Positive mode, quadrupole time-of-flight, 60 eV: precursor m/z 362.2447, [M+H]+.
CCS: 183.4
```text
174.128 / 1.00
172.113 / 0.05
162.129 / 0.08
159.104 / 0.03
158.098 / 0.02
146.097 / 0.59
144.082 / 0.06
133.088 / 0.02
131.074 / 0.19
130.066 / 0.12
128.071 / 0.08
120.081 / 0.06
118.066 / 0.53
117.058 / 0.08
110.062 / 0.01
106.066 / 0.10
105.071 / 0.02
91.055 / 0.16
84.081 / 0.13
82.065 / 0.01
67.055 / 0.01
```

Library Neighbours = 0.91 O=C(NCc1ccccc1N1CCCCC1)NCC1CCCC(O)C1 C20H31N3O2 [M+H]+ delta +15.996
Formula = C20H31N3O3
Fragments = 174.128 C12H16N+; 146.097 C10H12N+; 118.066 C8H8N+
Diagnostic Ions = 91.055 = benzyl/tropylium, 84.081 = tetrahydropyridinium (piperidine type)
Smiles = O=C(NCc1ccccc1N1CCCCC1)N1CCCC(OCCO)C1
